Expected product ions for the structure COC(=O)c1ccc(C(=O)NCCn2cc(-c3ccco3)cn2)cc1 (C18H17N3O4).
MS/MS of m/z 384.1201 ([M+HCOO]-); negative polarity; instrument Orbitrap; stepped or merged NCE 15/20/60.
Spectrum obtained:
mzs = [133.040,338.115,44.998,95.050,132.032]
intensities = [1.00,0.99,0.21,0.06,0.04]
label = ["C7H5N2O-","","CHO2-","C6H7O-","C7H4N2O-"]
